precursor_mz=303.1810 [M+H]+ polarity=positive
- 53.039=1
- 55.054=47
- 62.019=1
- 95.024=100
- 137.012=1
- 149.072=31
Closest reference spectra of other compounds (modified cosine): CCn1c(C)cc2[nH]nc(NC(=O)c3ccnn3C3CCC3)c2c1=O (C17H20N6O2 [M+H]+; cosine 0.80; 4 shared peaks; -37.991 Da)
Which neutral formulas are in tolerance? C16H30OS2 (-0.3 ppm), C16H22N4O2 (-1.8 ppm), C9H19FN10O (+3.3 ppm); 10 CHNOPSFCl formulas within 5 ppm
Formula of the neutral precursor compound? C16H22N4O2
In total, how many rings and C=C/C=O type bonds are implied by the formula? 8
Substructures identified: amide, lactam, piperidine, pyrazole
Best-matching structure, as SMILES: C12CN(C)C(=O)C1CCCN2C(=O)c1cnn(C2CCC2)c1
Which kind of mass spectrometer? Orbitrap ID-X
Which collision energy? NCE 60%
